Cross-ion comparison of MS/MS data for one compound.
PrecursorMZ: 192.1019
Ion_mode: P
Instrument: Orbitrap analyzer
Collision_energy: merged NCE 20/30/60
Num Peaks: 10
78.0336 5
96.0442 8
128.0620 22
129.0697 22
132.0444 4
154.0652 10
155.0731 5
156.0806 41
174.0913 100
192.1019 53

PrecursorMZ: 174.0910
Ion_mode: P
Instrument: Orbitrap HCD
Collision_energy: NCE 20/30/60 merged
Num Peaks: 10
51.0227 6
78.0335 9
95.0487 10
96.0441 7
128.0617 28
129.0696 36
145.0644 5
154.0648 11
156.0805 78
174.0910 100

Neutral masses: 191.0946 from 192.1019 as [M+H]+; 191.0943 from 174.0910 as [M+H-H2O]+.
- Determine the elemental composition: C11H13NO2
- What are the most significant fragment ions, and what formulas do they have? from the [M+H]+ precursor, 174.0913 C11H12NO+, 156.0806 C11H10N+, 155.0731 C11H9N+, 129.0697 C10H9+, 128.0620 C10H8+
- Compound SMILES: O=C(O)c1ccccc1N1CCCC1
